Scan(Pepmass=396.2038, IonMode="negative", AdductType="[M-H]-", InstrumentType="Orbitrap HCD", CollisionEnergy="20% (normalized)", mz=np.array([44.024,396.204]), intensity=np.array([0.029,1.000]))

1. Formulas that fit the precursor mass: C19H29F2N5S (-0.2 ppm), C17H32FNO8 (-0.3 ppm), C21H27N5O3 (-0.8 ppm), C12H29FN9O3P (-1.1 ppm), C21H30ClF2N3 (+3.6 ppm); 28 CHNOPSFCl formulas within 5 ppm
2. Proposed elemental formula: C21H27N5O3
3. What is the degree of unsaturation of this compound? 11
